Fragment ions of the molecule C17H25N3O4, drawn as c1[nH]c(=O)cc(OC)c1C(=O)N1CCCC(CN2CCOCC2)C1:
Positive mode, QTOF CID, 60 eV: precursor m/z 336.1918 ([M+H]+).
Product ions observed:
# high [over 30%]
152.0349
# mid [5 to 30%]
92.9973 98.0966 100.0760 109.0287 120.0084 122.0241 124.0397 125.0240
# low [up to 5%]
77.0022 84.0447 94.0290 96.0448 108.0451 109.0164
CCS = 177.1
